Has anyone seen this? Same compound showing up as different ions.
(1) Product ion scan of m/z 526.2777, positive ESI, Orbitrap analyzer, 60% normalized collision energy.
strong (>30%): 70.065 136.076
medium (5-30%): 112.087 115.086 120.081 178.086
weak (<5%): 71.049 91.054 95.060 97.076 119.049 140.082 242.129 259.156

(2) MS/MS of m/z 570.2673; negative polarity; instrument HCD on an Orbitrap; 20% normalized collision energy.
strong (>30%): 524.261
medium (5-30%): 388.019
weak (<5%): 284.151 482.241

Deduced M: 525.2704 from 526.2777 as [M+H]+, 525.2691 from 570.2673 as [M+HCOO]-.
FORMULA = C26H35N7O5
FRAGMENTS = from the [M+HCOO]- precursor, 524.261 C26H34N7O5-
SMILES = CC(=O)NC(Cc1ccc(O)cc1)C(=O)NC(CCCN=C(N)N)C(=O)NC(Cc1ccccc1)C(N)=O
NAME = DTP3
